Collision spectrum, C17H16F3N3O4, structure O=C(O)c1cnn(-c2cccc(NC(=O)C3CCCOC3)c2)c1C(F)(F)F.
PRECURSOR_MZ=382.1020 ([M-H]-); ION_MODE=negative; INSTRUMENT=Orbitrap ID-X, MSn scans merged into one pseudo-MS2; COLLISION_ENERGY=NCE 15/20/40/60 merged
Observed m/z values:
382.102   4.2 = C17H15F3N3O4-
338.112   100.0 = C16H15F3N3O2-
320.101   9.1 = C16H13F3N3O-
291.094   6.1
235.084   3.9
226.060   4.1 = C10H7F3N3-
219.113   3.2
203.095   11.7 = C12H13NO2-
186.047   99.4
166.041   7.5 = C10H4N3-
158.041   4.9
139.030   5.0 = C9H3N2-
138.035   22.1 = C10H4N-
122.024   5.4
115.030   2.7
107.061   25.2
99.045   3.0 = C5H7O2-
90.034   2.6 = C6H4N-
88.000   3.7
41.014   3.1
